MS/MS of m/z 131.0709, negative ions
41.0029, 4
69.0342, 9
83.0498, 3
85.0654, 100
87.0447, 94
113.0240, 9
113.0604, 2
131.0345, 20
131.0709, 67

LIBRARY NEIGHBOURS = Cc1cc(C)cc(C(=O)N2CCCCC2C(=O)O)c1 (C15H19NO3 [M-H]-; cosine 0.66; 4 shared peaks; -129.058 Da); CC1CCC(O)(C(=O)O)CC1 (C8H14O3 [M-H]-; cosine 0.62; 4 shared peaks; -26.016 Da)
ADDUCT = [M-H]-
NEUTRAL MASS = 132.0786
FORMULA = C6H12O3
NEUTRAL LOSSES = CH2O2 (formic acid (or H2O + CO)) to 85.0654
CLASS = Fatty acids and conjugates
NP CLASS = Fatty acids / Fatty Acids and Conjugates
SMILES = CCCCC(O)C(=O)O
NAME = 2-hydroxyhexanoic acid
INSTRUMENT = Orbitrap ID-X, MSn scans merged into one pseudo-MS2
COLLISION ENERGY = NCE 20/30/40/60 merged
